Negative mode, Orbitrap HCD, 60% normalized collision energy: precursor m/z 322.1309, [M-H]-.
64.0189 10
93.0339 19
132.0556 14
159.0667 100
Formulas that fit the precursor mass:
C17H17N5O2 (-0.1 ppm), C11H22ClF4N3O (-1.8 ppm), C14H18FN5O3 (-3.7 ppm), C12H17F4N5O (+3.9 ppm); 17 CHNOPSFCl formulas within 5 ppm
What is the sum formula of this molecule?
C17H17N5O2
Structure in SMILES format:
COc1ccc(NC(=O)c2ccc3nnc(C4CC4)n3n2)c(C)c1
